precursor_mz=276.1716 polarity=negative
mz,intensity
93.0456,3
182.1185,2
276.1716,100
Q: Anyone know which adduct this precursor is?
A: [M-H]-
Q: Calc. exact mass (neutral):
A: 277.1790
Q: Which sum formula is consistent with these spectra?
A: C15H23N3O2
Q: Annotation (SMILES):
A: Cc1nnccc1C(=O)NC1(CO)CCCCCCC1
Q: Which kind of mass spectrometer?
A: Orbitrap ID-X
Q: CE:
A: NCE 20%
